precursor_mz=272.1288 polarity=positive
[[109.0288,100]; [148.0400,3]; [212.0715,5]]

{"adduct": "[M+H]+", "formula": "C16H17NO3", "rdbe": "9", "groups": "amide, benzene ring, furan", "smiles": "Cc1ccc(C(=O)Nc2cccc3c2OC(C)(C)C3)o1", "instrument": "Bruker timsTOF Pro 2", "collision_energy": "40 eV", "ccs": "162.5"}
